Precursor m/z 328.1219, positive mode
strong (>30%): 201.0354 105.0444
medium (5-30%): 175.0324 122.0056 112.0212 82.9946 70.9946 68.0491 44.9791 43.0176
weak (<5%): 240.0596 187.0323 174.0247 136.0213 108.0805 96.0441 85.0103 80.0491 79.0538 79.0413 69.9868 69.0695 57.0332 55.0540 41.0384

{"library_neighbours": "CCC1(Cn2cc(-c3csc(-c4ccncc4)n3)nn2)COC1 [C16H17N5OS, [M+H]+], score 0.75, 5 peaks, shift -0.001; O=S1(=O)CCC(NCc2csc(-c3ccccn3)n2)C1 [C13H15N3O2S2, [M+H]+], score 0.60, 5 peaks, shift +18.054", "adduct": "[M+H]+", "neutral_mass": "327.1154", "candidate_formulas": "C10H20Cl2FN7 (+1.5 ppm), C16H17N5OS (-2.3 ppm), C10H19ClF5N3O (+2.9 ppm); 24 CHNOPSFCl formulas within 5 ppm", "formula": "C16H17N5OS", "smiles": "CCC1(Cn2cc(-c3csc(-c4ccccn4)n3)nn2)COC1", "instrument": "Orbitrap ID-X", "collision_energy": "NCE 60%"}
